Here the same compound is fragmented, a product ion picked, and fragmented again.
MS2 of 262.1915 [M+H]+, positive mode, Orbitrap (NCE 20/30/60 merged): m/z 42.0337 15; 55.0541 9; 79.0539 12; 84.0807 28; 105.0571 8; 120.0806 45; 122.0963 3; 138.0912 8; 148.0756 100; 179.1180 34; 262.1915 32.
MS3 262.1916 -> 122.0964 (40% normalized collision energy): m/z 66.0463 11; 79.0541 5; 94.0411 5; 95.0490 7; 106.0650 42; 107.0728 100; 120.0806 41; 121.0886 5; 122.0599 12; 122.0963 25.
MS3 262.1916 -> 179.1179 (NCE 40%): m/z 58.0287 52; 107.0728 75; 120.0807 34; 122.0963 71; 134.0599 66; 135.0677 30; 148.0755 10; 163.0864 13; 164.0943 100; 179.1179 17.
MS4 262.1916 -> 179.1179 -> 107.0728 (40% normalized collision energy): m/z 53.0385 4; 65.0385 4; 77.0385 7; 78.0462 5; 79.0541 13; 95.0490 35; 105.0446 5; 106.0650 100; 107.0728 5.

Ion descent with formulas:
C15H24N3O+ -(C7H12N2O)-> C8H12N+
C15H24N3O+ -(C5H9N)-> C10H15N2O+ -(C3H6NO)-> C7H9N+
Q: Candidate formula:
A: C15H23N3O
Q: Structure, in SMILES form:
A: CN(C)c1cccc(C(=O)N(C)C2CCNCC2)c1
